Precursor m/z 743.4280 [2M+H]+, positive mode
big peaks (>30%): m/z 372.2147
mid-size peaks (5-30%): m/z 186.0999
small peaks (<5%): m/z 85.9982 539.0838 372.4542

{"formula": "C22H29NO4", "fragments": "372.2147 C22H30NO4+", "groups": "ester, amide, methoxy, benzene ring", "smiles": "CCOC(=O)C(NC(=O)C(C)c1ccc2cc(OC)ccc2c1)C(C)(C)C", "instrument": "Bruker timsTOF Pro 2", "collision_energy": "20/40/60 eV combined", "ccs": "270.2"}
